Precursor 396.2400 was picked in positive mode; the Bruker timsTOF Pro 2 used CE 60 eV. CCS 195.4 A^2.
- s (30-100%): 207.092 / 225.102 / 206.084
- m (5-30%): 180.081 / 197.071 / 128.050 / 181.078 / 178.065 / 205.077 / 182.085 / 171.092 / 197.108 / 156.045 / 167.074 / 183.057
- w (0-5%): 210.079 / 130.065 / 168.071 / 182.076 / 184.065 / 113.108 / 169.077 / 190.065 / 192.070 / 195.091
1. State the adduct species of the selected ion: [M+H]+
2. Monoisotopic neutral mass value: 395.2321
3. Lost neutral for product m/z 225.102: C8H17N3O
4. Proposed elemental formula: C22H29N5O2
5. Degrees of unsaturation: 11
6. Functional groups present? amide; tertiary amine; aniline nitrogen; benzene ring; pyridine; piperazine; pyrrolidine
7. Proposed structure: CC(=O)N1CCN(CCNC(=O)c2cc3ccccc3nc2N2CCCC2)CC1
